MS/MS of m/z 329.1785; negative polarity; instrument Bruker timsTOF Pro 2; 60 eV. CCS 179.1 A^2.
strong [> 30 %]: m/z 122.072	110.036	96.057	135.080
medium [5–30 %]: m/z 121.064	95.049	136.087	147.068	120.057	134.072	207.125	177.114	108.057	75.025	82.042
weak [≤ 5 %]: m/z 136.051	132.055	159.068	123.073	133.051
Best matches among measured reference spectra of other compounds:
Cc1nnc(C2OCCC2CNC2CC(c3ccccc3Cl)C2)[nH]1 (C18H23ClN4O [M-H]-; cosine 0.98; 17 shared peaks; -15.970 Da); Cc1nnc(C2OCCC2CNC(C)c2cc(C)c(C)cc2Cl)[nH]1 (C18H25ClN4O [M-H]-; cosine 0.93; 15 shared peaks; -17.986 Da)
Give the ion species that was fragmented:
[M-H]-
What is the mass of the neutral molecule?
330.1856
Candidate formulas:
C18H23FN4O (+0.6 ppm), C20H27ClN2 (-1.5 ppm), C17H28ClFN2O (-5.0 ppm), C11H20F2N10 (+5.2 ppm), C14H29ClF2N2O2 (-8.4 ppm); 31 CHNOPSFCl formulas within 10 ppm
Predicted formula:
C18H23FN4O
What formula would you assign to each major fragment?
147.068 C7H7N4-; 136.087 C7H10N3-; 134.072 C7H8N3-; 122.072 C6H8N3-; 120.057 C6H6N3-; 110.036 C4H4N3O-; 96.057 C4H6N3-; 95.049 C6H7O-
Which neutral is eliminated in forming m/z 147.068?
C11H15FO
Structure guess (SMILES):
Cc1nnc(C2OCCC2CNC2CC(c3ccccc3F)C2)[nH]1
